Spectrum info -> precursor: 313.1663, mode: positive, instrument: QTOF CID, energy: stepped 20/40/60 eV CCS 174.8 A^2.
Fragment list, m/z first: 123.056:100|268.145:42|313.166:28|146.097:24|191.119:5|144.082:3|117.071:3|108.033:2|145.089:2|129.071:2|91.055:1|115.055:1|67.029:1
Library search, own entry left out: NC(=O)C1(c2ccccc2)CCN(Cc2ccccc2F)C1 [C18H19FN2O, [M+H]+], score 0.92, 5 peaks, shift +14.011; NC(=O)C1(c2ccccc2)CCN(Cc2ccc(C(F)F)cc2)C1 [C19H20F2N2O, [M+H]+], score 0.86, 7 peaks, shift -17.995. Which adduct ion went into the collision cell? [M+H]+. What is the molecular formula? C17H20N4O2. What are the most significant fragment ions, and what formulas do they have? 268.145 C16H18N3O+, 191.119 C11H15N2O+, 146.097 C10H12N+, 144.082 C10H10N+, 123.056 C6H7N2O+. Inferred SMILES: CCc1cc(C(=O)N2CCC(C(N)=O)(c3ccccc3)C2)[nH]n1.
